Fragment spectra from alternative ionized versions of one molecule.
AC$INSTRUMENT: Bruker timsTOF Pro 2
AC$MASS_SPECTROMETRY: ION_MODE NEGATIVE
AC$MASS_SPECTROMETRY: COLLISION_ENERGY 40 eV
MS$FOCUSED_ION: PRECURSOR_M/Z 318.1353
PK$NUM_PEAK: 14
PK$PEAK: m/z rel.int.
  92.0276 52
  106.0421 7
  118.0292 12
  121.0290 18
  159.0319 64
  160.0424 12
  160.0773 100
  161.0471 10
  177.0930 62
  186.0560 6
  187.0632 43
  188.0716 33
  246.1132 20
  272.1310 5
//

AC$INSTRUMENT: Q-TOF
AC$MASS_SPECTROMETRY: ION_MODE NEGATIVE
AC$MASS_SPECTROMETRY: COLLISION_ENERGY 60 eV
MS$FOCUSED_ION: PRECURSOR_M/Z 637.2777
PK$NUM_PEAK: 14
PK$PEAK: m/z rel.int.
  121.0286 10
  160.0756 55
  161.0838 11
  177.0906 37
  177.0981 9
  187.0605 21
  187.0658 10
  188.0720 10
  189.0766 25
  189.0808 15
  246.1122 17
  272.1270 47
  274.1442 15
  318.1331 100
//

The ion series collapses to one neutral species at 319.1426 from 318.1353 as [M-H]-, 319.1425 from 637.2777 as [2M-H]-.
- Neutral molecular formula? C17H21NO5
- Assign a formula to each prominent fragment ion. from the [M-H]- precursor, 246.1132 C14H16NO3-; 188.0716 C11H10NO2-; 177.0930 C11H13O2-; 160.0773 C10H10NO-; 92.0276 C6H4O-
- Identified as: (2R)-1-{4-[(oxolan-2-yl)methoxy]benzoyl}pyrrolidine-2-carboxylic acid
- Molecular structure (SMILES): O=C(O)C1CCCN1C(=O)c1ccc(OCC2CCCO2)cc1
